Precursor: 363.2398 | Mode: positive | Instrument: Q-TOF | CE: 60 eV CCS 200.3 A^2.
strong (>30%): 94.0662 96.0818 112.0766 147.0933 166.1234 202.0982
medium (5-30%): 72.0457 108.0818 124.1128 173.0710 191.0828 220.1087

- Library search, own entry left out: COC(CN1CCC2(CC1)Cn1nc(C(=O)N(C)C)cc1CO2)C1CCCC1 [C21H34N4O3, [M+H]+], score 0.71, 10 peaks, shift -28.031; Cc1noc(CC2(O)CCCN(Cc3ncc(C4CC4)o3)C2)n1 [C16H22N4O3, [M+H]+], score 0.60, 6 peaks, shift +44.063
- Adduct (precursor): [M+H]+
- Formulas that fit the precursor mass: C19H30N4O3 (+2.0 ppm), C19H33ClF2N2 (+6.9 ppm), C16H34N4O3S (-7.3 ppm); 23 CHNOPSFCl formulas within 10 ppm
- Which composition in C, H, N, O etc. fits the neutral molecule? C19H30N4O3
- Annotated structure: COC(CN1CCC2(CC1)Cn1nc(C(=O)N(C)C)cc1CO2)C1CC1
